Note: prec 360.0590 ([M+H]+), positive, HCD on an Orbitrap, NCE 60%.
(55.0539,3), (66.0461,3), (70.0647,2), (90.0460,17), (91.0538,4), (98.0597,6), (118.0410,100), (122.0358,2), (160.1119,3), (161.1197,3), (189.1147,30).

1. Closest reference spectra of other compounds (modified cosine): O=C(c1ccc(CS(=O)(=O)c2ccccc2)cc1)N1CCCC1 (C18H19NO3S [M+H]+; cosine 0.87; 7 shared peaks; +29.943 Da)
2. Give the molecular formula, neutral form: C18H18BrNO2
3. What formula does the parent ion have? C18H19BrNO2+
4. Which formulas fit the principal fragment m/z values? 189.1147 C12H15NO+, 118.0410 C8H6O+, 98.0597 C5H8NO+, 91.0538 C7H7+, 90.0460 C7H6+
5. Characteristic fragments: 91.0538 = benzyl/tropylium
6. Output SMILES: O=C(c1ccc(COc2ccc(Br)cc2)cc1)N1CCCC1
